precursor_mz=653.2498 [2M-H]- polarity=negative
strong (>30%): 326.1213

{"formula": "C16H19F2NO4", "instrument": "Bruker timsTOF Pro 2", "collision_energy": "20 eV", "ccs": "242.4"}
